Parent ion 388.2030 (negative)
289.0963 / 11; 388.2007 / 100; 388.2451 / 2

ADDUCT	[M-H]-
CANDIDATE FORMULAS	C24H27N3O2 (-0.1 ppm), C19H28ClN7 (+2.1 ppm), C14H33FN3O6P (+3.0 ppm); 30 CHNOPSFCl formulas within 5 ppm
FORMULA	C24H27N3O2
PRECURSOR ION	C24H26N3O2-
GROUPS	amide; benzene ring; indole; piperidine
NAME	3-methyl-N-[5-methyl-2-(4-methylpiperidine-1-carbonyl)-1H-indol-3-yl]benzamide
SMILES	Cc1cccc(C(=O)Nc2c(C(=O)N3CCC(C)CC3)[nH]c3ccc(C)cc23)c1
INSTRUMENT	Orbitrap ID-X
COLLISION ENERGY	NCE 20
